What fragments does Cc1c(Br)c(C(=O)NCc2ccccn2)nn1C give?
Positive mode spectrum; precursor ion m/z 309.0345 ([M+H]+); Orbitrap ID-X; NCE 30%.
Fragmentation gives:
strong (>30%): 110.0599 200.9657 291.0240
medium (5-30%): 212.1057 309.0345
